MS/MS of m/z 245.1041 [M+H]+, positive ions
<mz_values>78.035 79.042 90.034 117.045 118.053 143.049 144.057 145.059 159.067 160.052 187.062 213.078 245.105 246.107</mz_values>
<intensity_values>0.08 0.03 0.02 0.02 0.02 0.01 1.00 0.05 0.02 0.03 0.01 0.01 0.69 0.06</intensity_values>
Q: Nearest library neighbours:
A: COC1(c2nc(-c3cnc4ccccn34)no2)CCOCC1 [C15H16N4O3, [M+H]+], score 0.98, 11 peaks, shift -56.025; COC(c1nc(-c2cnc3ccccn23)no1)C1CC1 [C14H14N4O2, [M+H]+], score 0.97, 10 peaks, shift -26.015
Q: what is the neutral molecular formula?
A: C12H12N4O2
Q: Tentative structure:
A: COC(C)c1nc(-c2cnc3ccccn23)no1
Q: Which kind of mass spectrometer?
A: Bruker timsTOF Pro 2
Q: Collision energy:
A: 20/40/60 eV combined
Q: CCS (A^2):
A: 155.2
